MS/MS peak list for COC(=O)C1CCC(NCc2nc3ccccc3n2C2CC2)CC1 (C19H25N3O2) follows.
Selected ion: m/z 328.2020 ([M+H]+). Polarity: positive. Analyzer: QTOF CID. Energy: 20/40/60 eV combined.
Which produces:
77.039	3
79.055	3
81.070	15
92.050	3
102.034	6
118.053	3
119.061	7
130.066	5
131.061	13
138.092	6
143.061	9
156.069	33
159.092	73
169.076	19
170.118	5
171.092	100
296.177	57
310.192	38
328.203	25
